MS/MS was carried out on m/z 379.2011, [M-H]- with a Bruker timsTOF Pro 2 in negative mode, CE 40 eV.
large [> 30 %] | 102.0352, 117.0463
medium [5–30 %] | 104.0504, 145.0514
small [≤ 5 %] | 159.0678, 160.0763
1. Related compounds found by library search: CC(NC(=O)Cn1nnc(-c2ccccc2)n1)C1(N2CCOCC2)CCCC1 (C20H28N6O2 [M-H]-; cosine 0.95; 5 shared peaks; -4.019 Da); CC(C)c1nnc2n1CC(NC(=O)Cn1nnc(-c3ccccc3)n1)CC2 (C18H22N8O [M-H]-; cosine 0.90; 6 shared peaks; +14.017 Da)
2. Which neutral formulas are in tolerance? C18H28F4N2O2 (-0.8 ppm), C16H33FN4OS2 (+1.0 ppm), C19H24N8O (+2.8 ppm), C11H25F5N8O (+3.2 ppm), C14H30FN6O3P (-4.5 ppm); 52 CHNOPSFCl formulas within 10 ppm
3. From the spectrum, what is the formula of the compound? C19H24N8O
4. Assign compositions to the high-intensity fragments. 159.0678 C8H7N4-; 145.0514 C7H5N4-; 117.0463 C7H5N2-
5. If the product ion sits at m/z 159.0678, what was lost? C11H16N4O
6. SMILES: n1(CC(=O)NC2CCCN(c3cc(C)nn3C)C2)nnc(-c2ccccc2)n1
